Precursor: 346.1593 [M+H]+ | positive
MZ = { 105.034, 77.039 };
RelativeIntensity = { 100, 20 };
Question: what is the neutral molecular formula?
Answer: C18H23N3O2S
Question: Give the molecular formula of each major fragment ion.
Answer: 105.034 C7H5O+; 77.039 C6H5+
Question: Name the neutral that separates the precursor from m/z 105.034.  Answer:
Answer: C11H19N3OS
Question: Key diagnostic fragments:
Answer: 105.034 = benzoyl; 77.039 = phenyl
Question: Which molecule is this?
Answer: N-({4-[(3-ethylmorpholin-4-yl)methyl]-1,3-thiazol-2-yl}methyl)benzamide
Question: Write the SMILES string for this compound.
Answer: CCC1COCCN1Cc1csc(CNC(=O)c2ccccc2)n1
Question: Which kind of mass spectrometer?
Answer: Bruker timsTOF Pro 2
Question: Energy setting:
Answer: 60 eV
Question: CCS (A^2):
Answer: 177.2
